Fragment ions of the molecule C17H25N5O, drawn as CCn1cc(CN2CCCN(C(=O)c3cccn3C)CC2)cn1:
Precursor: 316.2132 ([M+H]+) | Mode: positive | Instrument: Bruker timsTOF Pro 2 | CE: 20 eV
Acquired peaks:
| mass | Int. | Ion |
| --- | --- | --- |
| 81.0449 | 44 | C4H5N2+ |
| 109.0764 | 1000 | C6H9N2+ |
| 127.0871 | 51 | C6H11N2O+ |
| 190.1345 | 254 | C11H16N3+ |
| 216.1138 | 239 | C12H14N3O+ |
| 220.1455 | 36 | C12H18N3O+ |
| 316.2134 | 73 | C17H26N5O+ |
CCS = 174.8
